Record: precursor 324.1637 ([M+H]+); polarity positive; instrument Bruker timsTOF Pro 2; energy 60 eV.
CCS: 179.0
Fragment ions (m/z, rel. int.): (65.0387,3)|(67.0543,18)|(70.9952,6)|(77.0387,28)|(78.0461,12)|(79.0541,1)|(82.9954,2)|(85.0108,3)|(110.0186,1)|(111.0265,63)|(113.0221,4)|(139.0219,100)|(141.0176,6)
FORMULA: C17H25NO3S
GROUPS: amide, alcohol, piperidine, thiophene
SMILES: CCOC1CC(O)C12CCN(C(=O)c1cc(C)sc1C)CC2
